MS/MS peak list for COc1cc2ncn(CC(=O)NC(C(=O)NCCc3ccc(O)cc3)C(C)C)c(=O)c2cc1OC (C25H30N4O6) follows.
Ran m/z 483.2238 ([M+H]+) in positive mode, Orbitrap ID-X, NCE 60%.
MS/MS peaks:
121.0647[8] <C8H9O+>
189.0659[74] <C10H9N2O2+>
190.0499[7] <C10H8NO3+>
207.0766[11] <C10H11N2O3+>
219.0765[100] <C11H11N2O3+>
237.0870[4]
247.0713[9] <C12H11N2O4+>
318.1446[4] <C16H20N3O4+>
